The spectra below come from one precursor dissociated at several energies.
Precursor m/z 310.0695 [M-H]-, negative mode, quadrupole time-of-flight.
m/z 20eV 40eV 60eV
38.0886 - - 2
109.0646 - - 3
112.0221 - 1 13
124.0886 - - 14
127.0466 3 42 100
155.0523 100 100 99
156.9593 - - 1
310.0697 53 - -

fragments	124.0886 C6H10N3-
formula	C13H17N3O2S2
smiles	COC(=O)c1csc(CSc2nnc(C(C)(C)C)[nH]2)c1
